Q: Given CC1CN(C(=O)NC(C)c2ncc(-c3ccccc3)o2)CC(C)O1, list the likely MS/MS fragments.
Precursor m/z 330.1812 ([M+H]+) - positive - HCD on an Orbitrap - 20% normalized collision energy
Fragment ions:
major at m/z 215.082 172.076 116.107.
moderate at m/z 330.181 183.113 177.102.
minor at m/z 243.113.
